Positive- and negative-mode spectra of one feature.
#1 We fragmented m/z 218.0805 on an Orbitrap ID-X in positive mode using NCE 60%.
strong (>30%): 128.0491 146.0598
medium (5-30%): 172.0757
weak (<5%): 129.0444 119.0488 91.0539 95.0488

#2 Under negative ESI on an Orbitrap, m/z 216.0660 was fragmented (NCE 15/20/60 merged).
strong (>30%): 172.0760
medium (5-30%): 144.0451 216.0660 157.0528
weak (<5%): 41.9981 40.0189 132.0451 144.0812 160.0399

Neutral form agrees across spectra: 217.0732 from 218.0805 as [M+H]+, 217.0733 from 216.0660 as [M-H]-.
1. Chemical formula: C12H11NO3
2. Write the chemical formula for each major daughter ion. from the [M+H]+ precursor, 172.0757 C11H10NO+; 146.0598 C9H8NO+; 128.0491 C9H6N+
3. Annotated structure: CC(C(=O)O)n1ccc2ccccc2c1=O
